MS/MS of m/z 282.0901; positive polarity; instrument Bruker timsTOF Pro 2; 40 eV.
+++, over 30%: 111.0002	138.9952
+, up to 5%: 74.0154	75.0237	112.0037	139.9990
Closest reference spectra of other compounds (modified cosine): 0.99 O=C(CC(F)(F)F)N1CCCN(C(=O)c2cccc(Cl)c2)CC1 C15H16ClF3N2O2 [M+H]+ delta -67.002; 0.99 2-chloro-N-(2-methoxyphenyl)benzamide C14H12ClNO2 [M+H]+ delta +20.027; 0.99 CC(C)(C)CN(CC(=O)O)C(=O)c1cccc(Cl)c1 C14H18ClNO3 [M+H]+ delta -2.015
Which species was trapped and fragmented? [M+H]+
Which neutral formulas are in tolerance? C11H17ClFNO4 (-0.7 ppm), C10H17F2N3S2 (-1.3 ppm), C14H16ClNO3 (+3.4 ppm), C8H11N9OS (+7.5 ppm); 34 CHNOPSFCl formulas within 10 ppm
Elemental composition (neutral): C14H16ClNO3
What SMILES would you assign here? CC1CC(C(=O)O)CCN1C(=O)c1cccc(Cl)c1
